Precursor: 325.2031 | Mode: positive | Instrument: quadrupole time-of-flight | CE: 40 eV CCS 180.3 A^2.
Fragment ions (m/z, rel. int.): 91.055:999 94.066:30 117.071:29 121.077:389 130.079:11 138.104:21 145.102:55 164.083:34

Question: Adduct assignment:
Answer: [M+H]+
Question: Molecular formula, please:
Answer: C19H24N4O
Question: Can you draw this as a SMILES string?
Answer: O=C(NC1CCc2[nH]ncc2C1)NC(c1ccccc1)C1CCC1
